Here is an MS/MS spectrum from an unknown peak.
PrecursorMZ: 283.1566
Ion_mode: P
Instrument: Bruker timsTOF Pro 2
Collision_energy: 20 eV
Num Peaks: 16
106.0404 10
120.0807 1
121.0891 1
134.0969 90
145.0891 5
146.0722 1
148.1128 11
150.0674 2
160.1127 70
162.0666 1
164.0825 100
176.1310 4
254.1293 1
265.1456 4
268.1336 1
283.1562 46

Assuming [M+H]+, subtracting the adduct gives 283.1566 - 1.0073 = 282.1493 Da for the neutral.
Exam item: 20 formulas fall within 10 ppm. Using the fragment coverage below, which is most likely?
C13H19FN4O2 +0.4 ppm, 96%
C16H18N4O +4.5 ppm, 97%
C13H22N4OS -7.5 ppm, 95%
Result: C16H18N4O (+4.5 ppm, RDBE 10). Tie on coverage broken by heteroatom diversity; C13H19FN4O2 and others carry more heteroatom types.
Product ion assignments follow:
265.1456 C16H17N4+, loss of water (H2O)
176.1310 C11H16N2+, loss of C5H3N2O
164.0825 C8H10N3O+, loss of C8H9N
160.1127 C11H14N+, loss of C5H5N3O
148.1128 C10H14N+, loss of C6H5N3O
145.0891 C10H11N+, loss of C6H8N3O
134.0969 C9H12N+, loss of C7H7N3O
106.0404 C5H4N3+, loss of C11H15NO
Product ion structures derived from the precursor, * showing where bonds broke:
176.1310 *N1Cc2ccccc2N(C)CC1C
160.1127 *Cc1ccccc1N(C)CC(*)C
148.1128 *c1ccccc1N(C)CC(*)C
145.0891 *c1ccccc1N(C)CC(*)C
Solution: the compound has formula C16H18N4O and SMILES CC1CN(C)c2ccccc2CN1C(=O)c1cnccn1.
